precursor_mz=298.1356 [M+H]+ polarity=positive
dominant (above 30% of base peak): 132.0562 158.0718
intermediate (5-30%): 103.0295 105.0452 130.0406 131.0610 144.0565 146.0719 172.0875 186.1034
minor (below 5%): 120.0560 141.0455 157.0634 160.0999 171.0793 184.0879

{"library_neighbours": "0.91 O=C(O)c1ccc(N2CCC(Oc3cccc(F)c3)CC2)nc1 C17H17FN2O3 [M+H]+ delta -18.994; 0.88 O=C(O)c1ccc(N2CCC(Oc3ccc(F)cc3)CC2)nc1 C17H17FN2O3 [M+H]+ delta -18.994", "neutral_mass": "297.1277", "candidate_formulas": "C19H20ClN (-0.3 ppm), C17H16FN3O (+2.0 ppm), C7H17F2N9S (-4.2 ppm), C13H25Cl2NO2 (+7.0 ppm), C13H22ClF2NO2 (-8.0 ppm); 27 CHNOPSFCl formulas within 10 ppm", "formula": "C17H16FN3O", "fragments": "172.0875 C10H10N3+, 158.0718 C9H8N3+, 157.0634 C11H9O+, 120.0560 C6H6N3+, 105.0452 C6H5N2+, 103.0295 C6H3N2+", "smiles": "N#Cc1ccc(N2CCC(Oc3ccc(F)cc3)CC2)nc1", "instrument": "Bruker timsTOF Pro 2", "collision_energy": "40 eV", "ccs": "176.7"}
